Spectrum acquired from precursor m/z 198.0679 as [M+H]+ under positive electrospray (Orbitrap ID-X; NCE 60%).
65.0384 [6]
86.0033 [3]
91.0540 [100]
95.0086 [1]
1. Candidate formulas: C9H12NO2P (+0.3 ppm), C10H12ClNO (-0.6 ppm), C8H8FN3O2 (+2.9 ppm), C5H9F2N3O3 (-2.9 ppm)
2. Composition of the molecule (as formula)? C10H12ClNO
3. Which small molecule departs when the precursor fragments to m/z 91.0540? C3H6ClNO
4. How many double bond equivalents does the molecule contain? 5
5. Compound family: Benzenoids > Benzene and substituted derivatives
6. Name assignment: Beclamide
7. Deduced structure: O=C(CCCl)NCc1ccccc1
